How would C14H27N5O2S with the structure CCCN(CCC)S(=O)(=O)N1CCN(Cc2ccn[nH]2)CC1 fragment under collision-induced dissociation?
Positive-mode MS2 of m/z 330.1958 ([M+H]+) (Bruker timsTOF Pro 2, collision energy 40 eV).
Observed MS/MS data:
m/z | intensità % | assegnazione
81.045 | 100 | C4H5N2+
150.091 | 23 | 
124.088 | 20 | C6H10N3+
122.072 | 20 | C6H8N3+
165.114 | 10 | C8H13N4+
95.061 | 9 | C5H7N2+
229.075 | 7 | C8H13N4O2S+
110.072 | 6 | C5H8N3+
Ion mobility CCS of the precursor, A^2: 179.1
